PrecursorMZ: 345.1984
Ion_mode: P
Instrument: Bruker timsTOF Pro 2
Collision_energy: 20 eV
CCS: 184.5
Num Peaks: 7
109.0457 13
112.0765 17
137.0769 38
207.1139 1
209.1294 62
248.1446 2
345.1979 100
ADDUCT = [M+H]+
FORMULA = C20H25FN2O2
FRAGMENTS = 209.1294 C11H17N2O2+, 137.0769 C9H10F+, 112.0765 C6H10NO+, 109.0457 C7H6F+
RDBE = 9
SMILES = CCC(c1ccc(F)cc1)N1CCC(C(=O)NCc2ccco2)CC1
